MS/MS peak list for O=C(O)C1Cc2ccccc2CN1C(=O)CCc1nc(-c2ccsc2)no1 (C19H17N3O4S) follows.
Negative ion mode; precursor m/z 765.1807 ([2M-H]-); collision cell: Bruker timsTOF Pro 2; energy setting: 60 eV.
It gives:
176.0712 = 100 = C10H10NO2-; 130.0654 = 7 = C9H8N-; 187.0880 = 6; 174.0910 = 5 = C11H12NO-; 98.0220 = 4; 338.1150 = 3; 200.0686 = 2
Ion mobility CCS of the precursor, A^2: 272.0
